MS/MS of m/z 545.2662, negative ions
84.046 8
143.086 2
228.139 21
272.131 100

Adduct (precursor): [2M-H]-. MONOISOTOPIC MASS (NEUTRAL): 273.1365. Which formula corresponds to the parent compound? C16H19NO3. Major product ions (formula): 272.131 C16H18NO3-, 228.139 C15H18NO-, 84.046 C4H6NO-. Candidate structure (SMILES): Cc1ccc2c(c1)C(NC(=O)C1CC1C(=O)O)C(C)C2. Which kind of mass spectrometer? Bruker timsTOF Pro 2. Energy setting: 40 eV. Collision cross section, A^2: 231.1.
